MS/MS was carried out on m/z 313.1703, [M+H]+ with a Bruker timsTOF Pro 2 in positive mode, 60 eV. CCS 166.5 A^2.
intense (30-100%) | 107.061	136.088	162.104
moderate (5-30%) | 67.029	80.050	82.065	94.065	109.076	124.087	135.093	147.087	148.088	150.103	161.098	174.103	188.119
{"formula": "C14H24N4O2S", "smiles": "CCS(=O)(=O)N(C)C1CCN(c2nc(C)cc(C)n2)CC1"}
